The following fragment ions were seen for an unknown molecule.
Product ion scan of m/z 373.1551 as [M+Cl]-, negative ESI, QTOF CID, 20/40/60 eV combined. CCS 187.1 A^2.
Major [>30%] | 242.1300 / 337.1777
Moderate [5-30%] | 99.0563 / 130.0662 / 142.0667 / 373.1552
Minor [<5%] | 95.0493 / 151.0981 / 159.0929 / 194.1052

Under [M+Cl]-, neutral M equals 373.1551 - 34.9694 = 338.1857 Da.
The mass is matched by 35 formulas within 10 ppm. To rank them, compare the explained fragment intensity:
C18H22N6O +0.6 ppm, 100%
C17H26N2O5 +4.5 ppm, 97%
C18H27FN2OS +8.5 ppm, 97%
C13H22F4N6 +4.4 ppm, 85%
Fragment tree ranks C18H22N6O first (+0.6 ppm, RDBE 11).
What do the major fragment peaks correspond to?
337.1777 C18H21N6O-, loss of hydrogen chloride (ClH)
242.1300 C14H16N3O-, loss of C4H6ClN3
159.0929 C10H11N2-, loss of C8H11ClN4O
142.0667 C10H8N-, loss of C8H14ClN5O
130.0662 C9H8N-, loss of C9H14ClN5O
99.0563 C4H7N2O-, loss of C14H15ClN4
Fragment-to-structure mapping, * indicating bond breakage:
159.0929 *NCCc1cc2ccccc2[nH]1
142.0667 *CCc1cc2ccccc2[nH]1
130.0662 *Cc1cc2ccccc2[nH]1
Output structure [nH]1c(CCNC(=O)C2Cn3c(C)nnc3CN2C)cc2ccccc12, formula C18H22N6O.
